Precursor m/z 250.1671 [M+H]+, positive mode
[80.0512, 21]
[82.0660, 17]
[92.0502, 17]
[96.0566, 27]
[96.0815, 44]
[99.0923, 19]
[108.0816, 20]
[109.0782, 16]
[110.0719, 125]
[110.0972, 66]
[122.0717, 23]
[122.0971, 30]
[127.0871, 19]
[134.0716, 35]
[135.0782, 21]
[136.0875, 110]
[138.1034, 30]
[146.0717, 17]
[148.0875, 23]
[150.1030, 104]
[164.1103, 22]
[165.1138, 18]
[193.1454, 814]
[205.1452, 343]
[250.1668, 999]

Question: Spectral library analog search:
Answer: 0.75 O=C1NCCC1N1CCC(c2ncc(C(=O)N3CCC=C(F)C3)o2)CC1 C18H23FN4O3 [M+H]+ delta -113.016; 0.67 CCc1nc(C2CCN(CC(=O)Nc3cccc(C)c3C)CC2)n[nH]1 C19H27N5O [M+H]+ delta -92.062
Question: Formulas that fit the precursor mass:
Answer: C10H24N3O2P (-3.2 ppm), C12H19N5O (+3.5 ppm), C11H23NO5 (+8.8 ppm); 6 CHNOPSFCl formulas within 10 ppm
Question: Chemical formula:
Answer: C12H19N5O
Question: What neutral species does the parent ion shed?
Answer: CH3NO (formamide (or NH3 + CO)) to 205.1452
Question: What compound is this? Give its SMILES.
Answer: C1(c2n[nH]c(C)n2)CCCN(C2CCNC2=O)C1
Question: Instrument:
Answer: Bruker timsTOF Pro 2
Question: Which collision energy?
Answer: 20/40/60 eV combined
Question: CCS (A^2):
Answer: 155.1
